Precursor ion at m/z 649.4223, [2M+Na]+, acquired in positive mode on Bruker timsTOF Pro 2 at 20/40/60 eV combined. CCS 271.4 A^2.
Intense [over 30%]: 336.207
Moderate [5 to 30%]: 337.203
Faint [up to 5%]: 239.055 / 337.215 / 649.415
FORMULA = C19H27N3O
